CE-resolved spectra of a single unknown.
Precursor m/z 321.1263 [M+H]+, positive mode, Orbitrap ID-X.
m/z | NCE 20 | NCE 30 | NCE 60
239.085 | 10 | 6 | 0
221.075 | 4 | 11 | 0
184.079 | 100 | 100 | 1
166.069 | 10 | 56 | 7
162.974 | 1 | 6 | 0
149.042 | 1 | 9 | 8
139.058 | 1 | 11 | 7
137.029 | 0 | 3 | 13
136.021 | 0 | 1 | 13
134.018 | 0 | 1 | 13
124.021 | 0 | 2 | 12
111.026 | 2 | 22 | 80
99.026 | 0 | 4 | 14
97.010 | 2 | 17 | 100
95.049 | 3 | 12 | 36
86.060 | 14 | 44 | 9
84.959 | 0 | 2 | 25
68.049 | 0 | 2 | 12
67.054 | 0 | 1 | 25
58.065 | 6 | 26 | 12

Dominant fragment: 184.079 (C9H14NOS+) at low energy, 97.010 (C5H5S+) at high energy.
fragments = 221.075 C11H13N2OS+, 184.079 C9H14NOS+, 166.069 C9H12NS+, 139.058 C8H11S+, 137.029 C7H7NS+, 136.021 C7H6NS+, 134.018 C8H6S+, 124.021 C6H6NS+
formula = C16H20N2O3S
smiles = CC1CN(C(=O)NCCc2ccco2)CC(c2ccsc2)O1
